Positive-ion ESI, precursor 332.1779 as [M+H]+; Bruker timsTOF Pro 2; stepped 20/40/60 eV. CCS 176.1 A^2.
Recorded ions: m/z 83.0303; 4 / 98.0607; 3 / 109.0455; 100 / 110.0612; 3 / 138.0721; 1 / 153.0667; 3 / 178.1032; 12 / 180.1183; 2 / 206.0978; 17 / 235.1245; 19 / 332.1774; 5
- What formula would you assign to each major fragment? 235.1245 C13H16FN2O+; 206.0978 C12H13FNO+; 178.1032 C11H13FN+; 109.0455 C7H6F+
- What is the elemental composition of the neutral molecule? C18H22FN3O2
- Translate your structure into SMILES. Cc1noc(C)c1CNC(=O)N(Cc1ccccc1F)C1CCC1
